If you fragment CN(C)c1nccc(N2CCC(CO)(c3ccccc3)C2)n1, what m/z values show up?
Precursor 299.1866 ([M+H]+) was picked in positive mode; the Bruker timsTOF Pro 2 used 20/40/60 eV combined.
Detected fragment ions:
peak_mz: 91.055 95.061 122.072 151.098 175.098 189.115 267.161 299.188
Rel. Int.: 0.031 0.035 0.200 0.434 0.035 0.027 0.162 1.000
